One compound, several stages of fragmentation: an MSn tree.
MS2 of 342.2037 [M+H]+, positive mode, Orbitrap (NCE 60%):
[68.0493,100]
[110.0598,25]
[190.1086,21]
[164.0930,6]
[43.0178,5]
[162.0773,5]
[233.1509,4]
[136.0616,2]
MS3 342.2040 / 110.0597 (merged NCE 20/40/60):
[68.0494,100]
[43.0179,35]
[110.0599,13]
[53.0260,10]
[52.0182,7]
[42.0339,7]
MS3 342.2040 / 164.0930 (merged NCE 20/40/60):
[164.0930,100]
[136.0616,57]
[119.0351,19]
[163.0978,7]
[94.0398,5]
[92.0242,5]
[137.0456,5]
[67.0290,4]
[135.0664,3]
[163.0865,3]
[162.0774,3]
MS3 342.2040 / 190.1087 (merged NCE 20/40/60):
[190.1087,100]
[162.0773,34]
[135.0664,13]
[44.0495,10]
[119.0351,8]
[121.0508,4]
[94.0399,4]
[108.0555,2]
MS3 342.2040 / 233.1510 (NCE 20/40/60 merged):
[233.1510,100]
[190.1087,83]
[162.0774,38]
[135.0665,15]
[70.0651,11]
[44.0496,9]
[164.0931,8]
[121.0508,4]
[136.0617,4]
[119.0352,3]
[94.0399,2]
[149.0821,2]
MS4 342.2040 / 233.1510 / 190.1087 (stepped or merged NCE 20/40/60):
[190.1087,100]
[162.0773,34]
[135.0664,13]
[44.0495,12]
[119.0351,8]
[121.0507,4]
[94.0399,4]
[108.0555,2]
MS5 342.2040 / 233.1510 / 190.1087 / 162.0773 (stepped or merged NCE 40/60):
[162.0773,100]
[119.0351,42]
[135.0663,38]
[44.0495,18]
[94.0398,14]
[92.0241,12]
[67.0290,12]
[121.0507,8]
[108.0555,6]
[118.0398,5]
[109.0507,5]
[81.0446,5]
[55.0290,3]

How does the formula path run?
C17H24N7O+, minus C11H16N6 gives C6H8NO+
C17H24N7O+, minus C10H14N2O gives C7H10N5+
C17H24N7O+, minus C8H12N2O gives C9H12N5+
C17H24N7O+, minus C6H7NO gives C11H17N6+, minus C2H5N gives C9H12N5+, minus C2H4 gives C7H8N5+
formula	C17H23N7O
name	6-{4-[(3,5-dimethyl-1,2-oxazol-4-yl)methyl]piperazin-1-yl}-9-ethyl-9H-purine
smiles	n1cnc2c(ncn2CC)c1N1CCN(Cc2c(C)noc2C)CC1
